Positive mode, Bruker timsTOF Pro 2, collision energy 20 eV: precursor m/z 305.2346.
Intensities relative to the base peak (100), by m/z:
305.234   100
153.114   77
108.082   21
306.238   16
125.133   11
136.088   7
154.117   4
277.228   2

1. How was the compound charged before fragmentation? [M+H]+
2. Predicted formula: C17H28N4O
3. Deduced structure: CC1CC(C(=O)NCc2cn(C3CCC3)nn2)CC(C)(C)C1
